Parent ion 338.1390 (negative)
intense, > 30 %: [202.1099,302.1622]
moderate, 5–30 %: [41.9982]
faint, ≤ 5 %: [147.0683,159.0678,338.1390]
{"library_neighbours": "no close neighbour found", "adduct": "[M+Cl]-", "formula": "C15H21N5O2", "diagnostic_ions": "41.9982 = cyanate", "groups": "carbamate; piperazine; pyrimidine", "smiles": "CC(C)(C)OC(=O)N1CCN(c2ncnc3cc[nH]c23)CC1", "instrument": "Orbitrap ID-X", "collision_energy": "stepped or merged NCE 15/20/60"}
